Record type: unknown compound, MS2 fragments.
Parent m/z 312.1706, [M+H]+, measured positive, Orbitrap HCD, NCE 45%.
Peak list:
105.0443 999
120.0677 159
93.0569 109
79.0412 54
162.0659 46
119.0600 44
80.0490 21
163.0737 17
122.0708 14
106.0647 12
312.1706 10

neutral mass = 311.1634
formula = C18H21N3O2
rdbe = 10
smiles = c1ccc(OCC(=O)NN=Cc2ccncc2)c(C(C)(C)C)c1
